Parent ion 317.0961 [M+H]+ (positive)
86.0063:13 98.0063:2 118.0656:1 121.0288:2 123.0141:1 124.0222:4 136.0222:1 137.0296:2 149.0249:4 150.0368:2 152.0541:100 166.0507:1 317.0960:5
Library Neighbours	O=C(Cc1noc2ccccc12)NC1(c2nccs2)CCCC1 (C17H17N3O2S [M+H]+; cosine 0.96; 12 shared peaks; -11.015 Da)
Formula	C16H16N2O3S
Rdbe	10
Smiles	c1ccc(C(=O)NC2(c3nccs3)CCCC2)cc1C(=O)O
Name	3-{[1-(1,3-thiazol-2-yl)cyclopentyl]carbamoyl}benzoic acid
Instrument	Bruker timsTOF Pro 2
Collision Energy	stepped 20/40/60 eV
Ccs	174.0
